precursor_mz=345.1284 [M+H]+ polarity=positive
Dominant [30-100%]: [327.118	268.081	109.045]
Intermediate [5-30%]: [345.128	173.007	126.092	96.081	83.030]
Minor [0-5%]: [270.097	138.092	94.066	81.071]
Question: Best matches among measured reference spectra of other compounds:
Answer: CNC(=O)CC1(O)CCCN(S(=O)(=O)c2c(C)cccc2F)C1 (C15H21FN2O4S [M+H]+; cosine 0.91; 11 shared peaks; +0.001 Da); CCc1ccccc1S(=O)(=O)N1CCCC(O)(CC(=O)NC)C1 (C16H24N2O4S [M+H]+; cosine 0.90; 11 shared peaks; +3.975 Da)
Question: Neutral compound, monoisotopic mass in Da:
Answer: 344.1206
Question: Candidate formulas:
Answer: C15H21FN2O4S (+1.5 ppm), C15H24ClF3OS (+6.6 ppm), C10H19F3N6O2S (-9.0 ppm); 80 CHNOPSFCl formulas within 10 ppm
Question: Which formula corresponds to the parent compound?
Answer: C15H21FN2O4S
Question: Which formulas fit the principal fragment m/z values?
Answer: 327.118 C15H20FN2O3S+, 268.081 C13H15FNO2S+, 109.045 C7H6F+
Question: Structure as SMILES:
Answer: CNC(=O)CC1(O)CCCN(S(=O)(=O)c2cccc(F)c2C)C1
Question: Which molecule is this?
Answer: 2-[1-(3-fluoro-2-methylbenzenesulfonyl)-3-hydroxypiperidin-3-yl]-N-methylacetamide
Question: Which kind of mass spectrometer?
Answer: Bruker timsTOF Pro 2
Question: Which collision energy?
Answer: 20/40/60 eV combined
Question: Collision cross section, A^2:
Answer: 170.4
